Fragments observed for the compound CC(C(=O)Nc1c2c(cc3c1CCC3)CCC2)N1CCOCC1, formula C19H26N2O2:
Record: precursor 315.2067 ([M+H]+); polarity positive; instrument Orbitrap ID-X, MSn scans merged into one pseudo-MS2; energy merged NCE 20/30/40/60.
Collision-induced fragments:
# high
114.091
# mid
42.034; 70.065; 315.207
# low
55.042; 84.081
